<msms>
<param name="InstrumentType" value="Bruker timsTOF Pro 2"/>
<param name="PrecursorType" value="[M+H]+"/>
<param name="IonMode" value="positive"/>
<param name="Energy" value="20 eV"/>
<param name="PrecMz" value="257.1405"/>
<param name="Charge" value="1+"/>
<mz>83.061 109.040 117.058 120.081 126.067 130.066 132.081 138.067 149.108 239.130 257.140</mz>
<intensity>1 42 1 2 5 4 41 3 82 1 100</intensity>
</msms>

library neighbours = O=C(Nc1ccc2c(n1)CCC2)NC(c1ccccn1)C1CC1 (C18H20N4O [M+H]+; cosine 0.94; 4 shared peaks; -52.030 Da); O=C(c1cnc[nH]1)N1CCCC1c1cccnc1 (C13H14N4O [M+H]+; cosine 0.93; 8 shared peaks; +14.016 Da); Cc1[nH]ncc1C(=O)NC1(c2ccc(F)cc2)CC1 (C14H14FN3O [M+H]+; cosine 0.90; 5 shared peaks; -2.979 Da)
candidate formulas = C14H16N4O (+3.2 ppm), C10H21FO6 (+3.9 ppm), C14H24S2 (+5.0 ppm), C10H22ClFN2O2 (-8.4 ppm), C7H13FN10 (+9.2 ppm); 15 CHNOPSFCl formulas within 10 ppm
formula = C14H16N4O
fragments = 149.108 C9H13N2+; 132.081 C9H10N+; 130.066 C9H8N+; 126.067 C5H8N3O+; 109.040 C5H5N2O+
groups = amide; pyridine; pyrrolidine; imidazole
smiles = Cc1nc(C(=O)N2CCCC2c2cccnc2)c[nH]1
